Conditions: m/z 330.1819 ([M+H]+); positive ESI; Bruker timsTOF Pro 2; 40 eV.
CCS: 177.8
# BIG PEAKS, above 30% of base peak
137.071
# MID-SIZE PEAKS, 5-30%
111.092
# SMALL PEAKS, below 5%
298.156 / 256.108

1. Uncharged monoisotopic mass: 329.1739
2. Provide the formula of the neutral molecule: C18H23N3O3
3. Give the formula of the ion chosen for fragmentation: C18H24N3O3+
4. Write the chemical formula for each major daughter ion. 137.071 C7H9N2O+; 111.092 C6H11N2+
5. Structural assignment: COC(=O)c1ccc(C(C)C)c(NC(=O)c2c(C)nn(C)c2C)c1
6. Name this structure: methyl 4-(propan-2-yl)-3-(1,3,5-trimethyl-1H-pyrazole-4-amido)benzoate
